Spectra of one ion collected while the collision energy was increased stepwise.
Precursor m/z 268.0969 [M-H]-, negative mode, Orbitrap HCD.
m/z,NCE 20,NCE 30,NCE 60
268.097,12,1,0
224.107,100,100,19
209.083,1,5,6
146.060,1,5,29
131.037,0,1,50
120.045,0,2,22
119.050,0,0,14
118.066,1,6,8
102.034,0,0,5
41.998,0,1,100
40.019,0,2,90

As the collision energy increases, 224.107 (C15H14NO-) gives way to 41.998 (CNO-) as the dominant ion.
{"formula": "C16H15NO3", "smiles": "CC(NC(=O)c1ccccc1C(=O)O)c1ccccc1"}
